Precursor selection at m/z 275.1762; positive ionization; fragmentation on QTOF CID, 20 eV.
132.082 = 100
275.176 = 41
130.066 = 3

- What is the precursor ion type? [M+H]+
- Formula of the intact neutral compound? C16H22N2O2
- Which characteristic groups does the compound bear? amide, secondary amine, benzene ring
- Propose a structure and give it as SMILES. O=C(NCC1CCOCC1)C1Cc2ccccc2CN1
